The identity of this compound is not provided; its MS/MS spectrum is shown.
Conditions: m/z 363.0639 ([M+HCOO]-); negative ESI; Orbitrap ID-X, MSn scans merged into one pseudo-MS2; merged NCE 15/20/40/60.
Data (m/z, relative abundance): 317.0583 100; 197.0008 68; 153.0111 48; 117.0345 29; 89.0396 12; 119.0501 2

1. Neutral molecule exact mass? 318.0659
2. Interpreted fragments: 317.0583 C17H14ClO4-, 197.0008 C9H6ClO3-, 153.0111 C8H6ClO-, 117.0345 C8H5O-, 89.0396 C7H5-
3. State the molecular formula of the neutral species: C17H15ClO4
4. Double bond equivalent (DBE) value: 10
5. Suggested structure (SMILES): C(COC(=O)C=Cc1ccc(Cl)c(O)c1)c1cccc(O)c1
